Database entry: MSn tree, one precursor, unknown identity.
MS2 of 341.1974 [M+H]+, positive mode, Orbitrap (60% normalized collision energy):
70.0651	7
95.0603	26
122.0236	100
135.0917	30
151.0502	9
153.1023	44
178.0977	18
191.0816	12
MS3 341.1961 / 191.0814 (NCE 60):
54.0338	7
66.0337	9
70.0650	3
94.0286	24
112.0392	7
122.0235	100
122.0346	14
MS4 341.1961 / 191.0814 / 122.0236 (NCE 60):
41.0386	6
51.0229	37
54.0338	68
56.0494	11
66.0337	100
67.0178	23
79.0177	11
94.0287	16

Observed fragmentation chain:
C19H25N4O2+, minus C9H14N2 gives C10H11N2O2+, minus C4H7N gives C6H4NO2+
Q: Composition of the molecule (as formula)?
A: C19H24N4O2
Q: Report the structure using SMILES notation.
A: Cc1cnn(CC2CN(C(=O)c3ccc(OC4CCCC4)nc3)C2)c1
